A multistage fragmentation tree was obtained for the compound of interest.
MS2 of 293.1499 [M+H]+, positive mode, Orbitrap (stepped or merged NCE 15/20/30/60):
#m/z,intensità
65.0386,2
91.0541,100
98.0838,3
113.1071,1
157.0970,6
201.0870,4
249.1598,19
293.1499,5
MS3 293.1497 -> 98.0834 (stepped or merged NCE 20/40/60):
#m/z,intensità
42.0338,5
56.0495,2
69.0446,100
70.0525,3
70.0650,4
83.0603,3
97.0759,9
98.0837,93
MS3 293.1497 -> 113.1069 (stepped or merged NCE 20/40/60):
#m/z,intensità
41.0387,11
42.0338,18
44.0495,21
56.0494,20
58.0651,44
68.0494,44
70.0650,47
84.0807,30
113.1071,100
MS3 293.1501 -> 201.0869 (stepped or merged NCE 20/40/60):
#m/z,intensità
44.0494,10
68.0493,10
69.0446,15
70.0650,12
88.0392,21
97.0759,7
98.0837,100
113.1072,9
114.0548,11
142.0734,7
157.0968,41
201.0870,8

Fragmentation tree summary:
C15H21N2O4+ -(C10H11O4)-> C5H10N2+
C15H21N2O4+ -(C9H8O4)-> C6H13N2+
C15H21N2O4+ -(C7H8)-> C8H13N2O4+
FORMULA: C15H20N2O4
SMILES: O=C(O)CN1CCCN(C(=O)OCc2ccccc2)CC1
